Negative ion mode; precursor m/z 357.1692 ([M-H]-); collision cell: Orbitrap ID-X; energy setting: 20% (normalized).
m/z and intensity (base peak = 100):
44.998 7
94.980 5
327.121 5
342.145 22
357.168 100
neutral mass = 358.1780
formula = C21H26O5
np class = Shikimates and Phenylpropanoids > Diarylheptanoids > Biaryl type diarylheptanoids
smiles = COc1c2cc(c(O)c1OC)CCCCC(O)CCc1ccc(O)c-2c1
name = Myricanol
reported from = Morella rubra, Nageia nagi, Myrica nagi, Morella esculenta and 3 more
